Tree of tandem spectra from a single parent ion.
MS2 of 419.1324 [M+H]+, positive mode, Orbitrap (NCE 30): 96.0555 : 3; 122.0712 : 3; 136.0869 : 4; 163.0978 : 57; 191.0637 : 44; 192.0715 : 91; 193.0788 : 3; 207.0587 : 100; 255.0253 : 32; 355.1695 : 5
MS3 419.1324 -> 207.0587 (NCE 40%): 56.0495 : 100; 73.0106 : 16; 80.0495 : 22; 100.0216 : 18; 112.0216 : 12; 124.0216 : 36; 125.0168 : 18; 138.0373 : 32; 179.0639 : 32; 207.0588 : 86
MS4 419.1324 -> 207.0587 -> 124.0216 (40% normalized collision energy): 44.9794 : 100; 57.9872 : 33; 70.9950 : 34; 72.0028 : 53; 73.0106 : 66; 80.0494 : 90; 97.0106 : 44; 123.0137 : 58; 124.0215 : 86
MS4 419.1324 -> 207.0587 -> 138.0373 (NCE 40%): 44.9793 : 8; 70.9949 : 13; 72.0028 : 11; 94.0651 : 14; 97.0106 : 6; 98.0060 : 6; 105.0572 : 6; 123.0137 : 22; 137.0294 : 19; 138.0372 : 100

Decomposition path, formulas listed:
C18H23N6O2S2+ -(C8H12N4OS)-> C10H11N2OS+ -(C4H5NO)-> C6H6NS+
Q: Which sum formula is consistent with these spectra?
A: C18H22N6O2S2
Q: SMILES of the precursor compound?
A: Cc1csc(-c2cc(S(=O)(=O)N3CCN(c4ncccn4)CC3)c(C)n2C)n1
